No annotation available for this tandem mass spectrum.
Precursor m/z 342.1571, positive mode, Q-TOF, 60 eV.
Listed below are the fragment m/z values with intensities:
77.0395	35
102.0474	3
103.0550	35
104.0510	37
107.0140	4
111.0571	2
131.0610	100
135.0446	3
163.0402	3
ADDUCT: [M+H]+
FORMULA: C17H19N5O3
SMILES: Cn1cc(OC2COCC2NC(=O)Cn2ncc3ccccc32)cn1
